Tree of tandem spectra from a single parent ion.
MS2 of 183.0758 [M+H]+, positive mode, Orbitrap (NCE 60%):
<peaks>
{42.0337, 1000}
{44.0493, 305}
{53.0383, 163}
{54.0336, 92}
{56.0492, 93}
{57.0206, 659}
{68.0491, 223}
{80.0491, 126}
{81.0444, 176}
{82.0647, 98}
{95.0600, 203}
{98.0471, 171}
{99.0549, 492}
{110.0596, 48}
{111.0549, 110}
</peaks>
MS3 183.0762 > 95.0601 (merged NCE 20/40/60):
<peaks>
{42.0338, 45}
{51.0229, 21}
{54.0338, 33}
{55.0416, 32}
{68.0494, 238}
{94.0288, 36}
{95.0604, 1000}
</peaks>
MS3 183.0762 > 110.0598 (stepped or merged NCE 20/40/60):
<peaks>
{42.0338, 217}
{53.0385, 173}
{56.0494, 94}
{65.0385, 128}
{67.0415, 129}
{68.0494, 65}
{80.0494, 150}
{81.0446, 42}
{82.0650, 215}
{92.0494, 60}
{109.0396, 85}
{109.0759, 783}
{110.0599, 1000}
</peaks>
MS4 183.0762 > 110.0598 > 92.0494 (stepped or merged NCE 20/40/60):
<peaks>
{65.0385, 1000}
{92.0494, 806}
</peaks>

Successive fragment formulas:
C8H11N2O3+ -(C3H4O3)-> C5H7N2+
{"formula": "C8H10N2O3", "smiles": "Cn1cc(OC2(C(=O)O)CC2)cn1"}
